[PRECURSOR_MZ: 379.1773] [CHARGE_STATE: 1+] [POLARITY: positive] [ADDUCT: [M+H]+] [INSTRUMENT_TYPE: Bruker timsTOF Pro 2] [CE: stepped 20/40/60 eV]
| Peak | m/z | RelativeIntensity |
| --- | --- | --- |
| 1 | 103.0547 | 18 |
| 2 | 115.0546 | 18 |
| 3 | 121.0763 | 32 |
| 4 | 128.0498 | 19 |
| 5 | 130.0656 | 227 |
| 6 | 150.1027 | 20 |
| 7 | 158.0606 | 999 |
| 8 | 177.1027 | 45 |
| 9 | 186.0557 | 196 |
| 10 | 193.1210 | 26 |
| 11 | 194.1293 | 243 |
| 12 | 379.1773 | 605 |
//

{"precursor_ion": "C21H23N4O3+", "formula": "C21H22N4O3", "groups": "amide, benzene ring, pyridine, morpholine", "smiles": "O=C(Cc1cc2ccccc2[nH]c1=O)NCc1ccnc(N2CCOCC2)c1"}
